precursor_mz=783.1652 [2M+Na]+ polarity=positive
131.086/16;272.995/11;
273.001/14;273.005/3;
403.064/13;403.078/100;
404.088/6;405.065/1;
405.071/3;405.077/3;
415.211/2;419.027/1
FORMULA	C17H20N2O4S2
RDBE	9
NAME	N1-methyl-N3-(5-methyl-2,3-dihydro-1H-inden-1-yl)benzene-1,3-disulfonamide
SMILES	CNS(=O)(=O)c1cccc(S(=O)(=O)NC2CCc3cc(C)ccc32)c1
INSTRUMENT	Bruker timsTOF Pro 2
COLLISION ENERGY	stepped 20/40/60 eV
